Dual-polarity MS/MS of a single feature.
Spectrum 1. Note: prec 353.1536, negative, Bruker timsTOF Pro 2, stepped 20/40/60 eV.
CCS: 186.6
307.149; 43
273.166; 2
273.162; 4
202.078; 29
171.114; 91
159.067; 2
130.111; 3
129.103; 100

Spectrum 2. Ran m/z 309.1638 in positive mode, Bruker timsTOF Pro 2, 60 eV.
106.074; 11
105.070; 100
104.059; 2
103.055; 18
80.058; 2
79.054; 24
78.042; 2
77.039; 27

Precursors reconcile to 308.1554 from 353.1536 as [M+HCOO]-; 308.1565 from 309.1638 as [M+H]+.
1. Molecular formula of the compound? C16H24N2O2S
2. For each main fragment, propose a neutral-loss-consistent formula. from the [M+H]+ precursor, 105.070 C8H9+; 103.055 C8H7+; 79.054 C6H7+; 77.039 C6H5+
3. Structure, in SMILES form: Cc1cccc(CSCC(=O)NCC(=O)NC(C)(C)C)c1
